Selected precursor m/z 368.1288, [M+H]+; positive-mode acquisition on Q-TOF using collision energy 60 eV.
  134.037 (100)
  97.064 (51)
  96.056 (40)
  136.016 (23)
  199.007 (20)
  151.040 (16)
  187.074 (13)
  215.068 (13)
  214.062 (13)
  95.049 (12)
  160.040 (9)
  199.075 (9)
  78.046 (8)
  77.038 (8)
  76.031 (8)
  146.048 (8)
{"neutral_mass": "367.1202", "formula": "C16H21N3O5S", "groups": "carboxylic acid; methoxy; sulfonamide; benzene ring; pyrazole", "smiles": "CCC(C)n1nc(NS(=O)(=O)c2ccc(OC)c(C(=O)O)c2)cc1C", "name": "5-{[1-(butan-2-yl)-5-methyl-1H-pyrazol-3-yl]sulfamoyl}-2-methoxybenzoic acid"}
